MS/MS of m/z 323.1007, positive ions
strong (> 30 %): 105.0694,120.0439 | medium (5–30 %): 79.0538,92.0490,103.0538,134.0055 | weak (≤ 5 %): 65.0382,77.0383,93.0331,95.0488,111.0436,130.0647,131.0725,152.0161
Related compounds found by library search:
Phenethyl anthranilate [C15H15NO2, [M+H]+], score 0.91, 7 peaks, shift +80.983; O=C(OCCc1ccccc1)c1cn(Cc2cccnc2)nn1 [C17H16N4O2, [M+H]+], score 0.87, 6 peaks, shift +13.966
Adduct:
[M+H]+
What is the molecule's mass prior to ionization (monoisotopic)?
322.0951
Proposed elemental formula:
C16H16F2N2OS
Assigned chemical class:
Benzenoids > Benzene and substituted derivatives > N-phenylthioureas
Proposed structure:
FC(F)Oc1ccccc1NC(=S)NCCc1ccccc1
Chemical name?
1-(2-Difluoromethoxy-phenyl)-3-phenethyl-thiourea
Which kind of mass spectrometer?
Orbitrap ID-X
Which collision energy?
60% (normalized)
